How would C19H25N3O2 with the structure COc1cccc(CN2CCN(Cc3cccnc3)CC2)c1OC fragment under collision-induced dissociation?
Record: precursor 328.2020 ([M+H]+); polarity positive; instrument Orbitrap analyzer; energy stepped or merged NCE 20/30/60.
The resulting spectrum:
major (30-100%): 136.0516, 151.0752 [C9H11O2+], 328.2017 [C19H26N3O2+]. moderate (5-30%): 91.0539 [C7H7+], 135.0437 [C8H7O2+], 199.0869 [C12H11N2O+], 244.1333, 283.1452 [C17H19N2O2+]. minor (0-5%): 121.0645 [C8H9O+], 123.0800 [C8H11O+], 146.0599 [C9H8NO+], 155.0601, 176.1183 [C10H14N3+].
